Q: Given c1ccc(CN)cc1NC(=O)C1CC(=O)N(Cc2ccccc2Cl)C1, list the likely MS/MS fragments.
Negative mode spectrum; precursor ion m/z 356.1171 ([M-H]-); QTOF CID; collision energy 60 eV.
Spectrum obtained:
TALL: 121.077 [C7H9N2-]	175.089
MEDIUM: 92.050 [C6H6N-]	105.058 [C7H7N-]	118.029 [C7H4NO-]	173.071 [C10H9N2O-]
SHORT: 159.068	187.088 [C11H11N2O-]
Ion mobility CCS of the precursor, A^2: 188.4
